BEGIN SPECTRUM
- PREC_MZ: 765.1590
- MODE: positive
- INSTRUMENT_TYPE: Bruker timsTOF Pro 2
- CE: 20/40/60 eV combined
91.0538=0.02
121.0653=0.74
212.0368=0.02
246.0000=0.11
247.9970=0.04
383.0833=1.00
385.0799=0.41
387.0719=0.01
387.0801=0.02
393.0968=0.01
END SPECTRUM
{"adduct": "[2M+H]+", "formula": "C17H19ClN2O4S", "smiles": "COc1cccc(CNC(=O)c2cc(S(=O)(=O)N(C)C)ccc2Cl)c1"}
